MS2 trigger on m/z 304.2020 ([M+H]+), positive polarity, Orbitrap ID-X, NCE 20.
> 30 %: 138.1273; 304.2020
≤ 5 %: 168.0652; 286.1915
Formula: C17H25N3O2
Give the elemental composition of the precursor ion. C17H26N3O2+
Major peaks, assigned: 138.1273 C9H16N+
Contained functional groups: amide; methoxy; tertiary amine; pyridine; piperidine
Tentative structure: COc1cc(C)cnc1C(=O)NCC1CCN(C2CC2)CC1
